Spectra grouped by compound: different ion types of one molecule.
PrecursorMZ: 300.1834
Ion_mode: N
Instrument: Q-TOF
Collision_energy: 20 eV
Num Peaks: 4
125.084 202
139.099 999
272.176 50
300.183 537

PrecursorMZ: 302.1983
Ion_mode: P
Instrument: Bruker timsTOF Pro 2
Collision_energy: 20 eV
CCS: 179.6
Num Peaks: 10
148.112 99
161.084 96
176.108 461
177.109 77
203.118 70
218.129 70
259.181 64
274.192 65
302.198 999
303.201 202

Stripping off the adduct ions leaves 301.1907 from 300.1834 as [M-H]-; 301.1910 from 302.1983 as [M+H]+.
1. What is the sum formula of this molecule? C16H23N5O
2. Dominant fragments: from the [M+H]+ precursor, 176.108 C11H14NO+; 148.112 C10H14N+
3. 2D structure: Cc1cc(C)c(NC(=O)Cn2nnnc2C(C)(C)C)c(C)c1
